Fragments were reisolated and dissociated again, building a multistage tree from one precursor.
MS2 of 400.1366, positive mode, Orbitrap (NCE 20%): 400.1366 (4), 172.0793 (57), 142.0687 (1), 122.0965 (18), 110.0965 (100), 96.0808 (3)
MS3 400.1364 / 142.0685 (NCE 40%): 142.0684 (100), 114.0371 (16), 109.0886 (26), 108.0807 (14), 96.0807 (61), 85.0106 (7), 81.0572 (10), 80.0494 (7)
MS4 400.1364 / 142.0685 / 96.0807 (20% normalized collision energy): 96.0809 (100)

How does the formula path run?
C17H26N3O4S2+, minus C10H14N2O4S gives C7H12NS+, minus CH2S gives C6H10N+
1. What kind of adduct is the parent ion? [M+H]+
2. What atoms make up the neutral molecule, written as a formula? C17H25N3O4S2
3. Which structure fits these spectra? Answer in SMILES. CCNS(=O)(=O)c1ccc(C(=O)N=S2(=O)CCCC3(CCCN3)C2)cc1
